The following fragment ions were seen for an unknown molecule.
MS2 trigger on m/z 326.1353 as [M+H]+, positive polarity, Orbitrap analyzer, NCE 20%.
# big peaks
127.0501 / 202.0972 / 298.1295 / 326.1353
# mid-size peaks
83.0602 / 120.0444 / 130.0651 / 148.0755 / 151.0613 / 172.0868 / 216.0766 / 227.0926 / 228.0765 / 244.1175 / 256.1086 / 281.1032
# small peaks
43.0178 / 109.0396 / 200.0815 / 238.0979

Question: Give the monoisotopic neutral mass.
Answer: 325.1287
Question: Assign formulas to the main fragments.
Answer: 256.1086 C14H14N3O2+, 216.0766 C11H10N3O2+, 202.0972 C11H12N3O+
Question: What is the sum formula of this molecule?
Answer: C15H15N7O2
Question: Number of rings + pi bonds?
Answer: 12
Question: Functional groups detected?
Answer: amide; ketone; benzene ring; imidazole
Question: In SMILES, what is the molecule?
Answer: C(=O)(CCn1cnnn1)Nc1ccc(C(=O)c2nccn2C)cc1
